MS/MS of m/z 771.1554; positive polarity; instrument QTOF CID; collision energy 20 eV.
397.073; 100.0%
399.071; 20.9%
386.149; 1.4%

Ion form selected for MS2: [2M+Na]+. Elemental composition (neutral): C19H16ClFN2O3.
